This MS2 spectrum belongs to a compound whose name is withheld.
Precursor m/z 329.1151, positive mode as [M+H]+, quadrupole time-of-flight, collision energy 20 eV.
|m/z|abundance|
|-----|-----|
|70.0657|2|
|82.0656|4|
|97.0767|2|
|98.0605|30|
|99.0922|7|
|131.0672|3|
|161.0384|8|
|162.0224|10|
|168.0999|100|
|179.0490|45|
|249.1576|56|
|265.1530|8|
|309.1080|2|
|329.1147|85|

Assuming [M+H]+, subtracting the adduct gives 329.1151 - 1.0073 = 328.1078 Da for the neutral.
formula_candidates=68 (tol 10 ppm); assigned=C12H19F3N2O3S; error=+3.0 ppm; rdbe=3
Here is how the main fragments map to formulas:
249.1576 C12H20F3N2+, loss of O3S
179.0490 C5H11N2O3S+, loss of C7H9F3
168.0999 C7H13F3N+, loss of C5H7NO3S
162.0224 C5H8NO3S+, loss of C7H12F3N
98.0605 C5H8NO+, loss of C7H12F3NO2S
Fragment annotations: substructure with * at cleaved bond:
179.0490 *NC(=O)C1CCN(C)S1(=O)=O
168.0999 *NC1(C(F)(F)F)CCCCC1
162.0224 *C(=O)C1CCN(C)S1(=O)=O
Top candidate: 2-methyl-1,1-dioxo-N-[1-(trifluoromethyl)cyclohexyl]-1lambda6,2-thiazolidine-5-carboxamide, C12H19F3N2O3S, SMILES CN1CCC(C(=O)NC2(C(F)(F)F)CCCCC2)S1(=O)=O
Configuration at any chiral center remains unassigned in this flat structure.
